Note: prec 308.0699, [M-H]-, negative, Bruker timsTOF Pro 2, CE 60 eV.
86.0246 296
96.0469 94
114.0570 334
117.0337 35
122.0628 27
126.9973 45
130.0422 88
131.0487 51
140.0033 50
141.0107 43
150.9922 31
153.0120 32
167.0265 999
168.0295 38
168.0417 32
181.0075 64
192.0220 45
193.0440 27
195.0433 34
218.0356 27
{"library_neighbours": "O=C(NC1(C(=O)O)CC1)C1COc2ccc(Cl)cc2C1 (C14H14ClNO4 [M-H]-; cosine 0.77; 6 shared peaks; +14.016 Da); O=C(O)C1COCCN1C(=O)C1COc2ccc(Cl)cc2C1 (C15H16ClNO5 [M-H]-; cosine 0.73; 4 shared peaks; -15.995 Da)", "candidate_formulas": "C15H16ClNO4 (+1.3 ppm), C13H18ClF2NOS (+2.0 ppm), C10H16ClF4NO3 (+5.5 ppm); 57 CHNOPSFCl formulas within 10 ppm", "formula": "C15H16ClNO4", "fragments": "181.0075 C9H6ClO2-, 167.0265 C9H8ClO-, 114.0570 C5H8NO2-, 96.0469 C5H6NO-, 86.0246 C3H4NO2-", "groups": "carboxylic acid; amide; benzene ring; aryl chloride", "smiles": "O=C(NC1(C(=O)O)CCC1)C1COc2ccc(Cl)cc2C1"}
